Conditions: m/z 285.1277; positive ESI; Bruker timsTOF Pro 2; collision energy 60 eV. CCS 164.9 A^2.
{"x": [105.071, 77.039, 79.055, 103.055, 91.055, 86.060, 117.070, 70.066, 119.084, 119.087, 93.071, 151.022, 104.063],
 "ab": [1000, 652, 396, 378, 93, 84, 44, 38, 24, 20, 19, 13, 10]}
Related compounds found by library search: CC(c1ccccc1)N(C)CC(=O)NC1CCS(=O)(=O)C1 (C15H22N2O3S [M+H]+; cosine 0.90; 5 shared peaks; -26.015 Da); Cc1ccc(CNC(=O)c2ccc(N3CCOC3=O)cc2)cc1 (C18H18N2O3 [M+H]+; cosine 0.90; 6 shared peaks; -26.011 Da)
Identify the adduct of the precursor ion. [M+H]+
MONOISOTOPIC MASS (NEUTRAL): 284.1195
Best-fit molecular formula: C13H20N2O3S
Peak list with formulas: 105.071 C8H9+; 103.055 C8H7+; 77.039 C6H5+
Diagnostic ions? 77.039 = phenyl
Inferred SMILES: Cc1ccc(C)c(S(=O)(=O)CCN(C)CC(N)=O)c1
Identify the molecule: 2-{[2-(2,5-dimethylbenzenesulfonyl)ethyl](methyl)amino}acetamide
